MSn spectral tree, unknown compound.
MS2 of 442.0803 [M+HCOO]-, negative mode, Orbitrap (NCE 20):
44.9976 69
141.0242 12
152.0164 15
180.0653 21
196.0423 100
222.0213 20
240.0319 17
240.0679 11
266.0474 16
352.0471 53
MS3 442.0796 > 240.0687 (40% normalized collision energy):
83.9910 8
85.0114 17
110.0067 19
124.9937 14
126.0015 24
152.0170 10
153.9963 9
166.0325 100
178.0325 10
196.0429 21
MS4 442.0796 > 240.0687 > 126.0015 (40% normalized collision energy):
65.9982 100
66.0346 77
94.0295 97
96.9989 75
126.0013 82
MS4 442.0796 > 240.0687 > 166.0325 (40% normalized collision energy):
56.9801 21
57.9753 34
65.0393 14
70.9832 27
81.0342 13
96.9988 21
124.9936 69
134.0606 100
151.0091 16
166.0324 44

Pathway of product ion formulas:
C18H20NO10S- -(C7H6O7)-> C11H14NO3S- -(C6H10O2)-> C5H4NOS-
C18H20NO10S- -(C7H6O7)-> C11H14NO3S- -(C3H6O2)-> C8H8NOS-
Formula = C17H19NO8S
Smiles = Cc1oc(=O)oc1COC(=O)C1=C(C2CCCO2)SC2C(C(C)O)C(=O)N12
